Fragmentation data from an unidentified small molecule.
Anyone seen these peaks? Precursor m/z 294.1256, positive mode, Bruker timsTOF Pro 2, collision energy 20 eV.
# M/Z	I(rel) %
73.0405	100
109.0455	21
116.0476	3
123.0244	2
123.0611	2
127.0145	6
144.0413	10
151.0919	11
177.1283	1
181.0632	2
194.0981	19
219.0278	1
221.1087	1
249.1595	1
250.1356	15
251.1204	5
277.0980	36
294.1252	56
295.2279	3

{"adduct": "[M+H-NH3]+", "neutral_mass": "310.1441", "fragments": "277.0980 C14H14FN2O3+, 250.1356 C13H17FN3O+, 194.0981 C11H13FNO+, 109.0455 C7H6F+, 73.0405 C2H5N2O+", "diagnostic_ions": "109.0455 = fluorobenzyl", "formula": "C14H19FN4O3", "smiles": "CC(C)(CNC(=O)NC(C(N)=O)C(N)=O)c1ccccc1F"}
